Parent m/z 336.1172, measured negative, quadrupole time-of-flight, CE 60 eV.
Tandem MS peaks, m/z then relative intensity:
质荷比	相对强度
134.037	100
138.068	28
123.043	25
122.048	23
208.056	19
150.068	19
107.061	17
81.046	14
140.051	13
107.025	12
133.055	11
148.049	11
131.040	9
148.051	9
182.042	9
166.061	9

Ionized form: [M-H]-. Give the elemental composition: C16H17F2N3O3. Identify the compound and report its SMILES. c1(C2CN(c3cc(O)nc(C)n3)CCO2)ccc(OC(F)F)cc1. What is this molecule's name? 6-{2-[4-(difluoromethoxy)phenyl]morpholin-4-yl}-2-methylpyrimidin-4-ol.
